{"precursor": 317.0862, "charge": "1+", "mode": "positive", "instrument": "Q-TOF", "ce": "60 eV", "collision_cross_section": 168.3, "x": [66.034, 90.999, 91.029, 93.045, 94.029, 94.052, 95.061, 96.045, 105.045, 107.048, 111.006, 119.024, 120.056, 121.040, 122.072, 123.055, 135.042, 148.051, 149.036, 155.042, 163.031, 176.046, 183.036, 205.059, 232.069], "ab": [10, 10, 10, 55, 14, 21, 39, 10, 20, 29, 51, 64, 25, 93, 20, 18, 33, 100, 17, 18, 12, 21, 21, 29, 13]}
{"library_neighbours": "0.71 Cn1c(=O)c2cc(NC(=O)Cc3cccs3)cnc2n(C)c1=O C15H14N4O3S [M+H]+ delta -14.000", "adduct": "[M+H]+", "formula": "C12H11F3N4O3", "groups": "amide, pyridine, pyrimidine, trifluoromethyl", "smiles": "C(=O)(CC(F)(F)F)Nc1cnc2c(c1)c(=O)n(C)c(=O)n2C"}
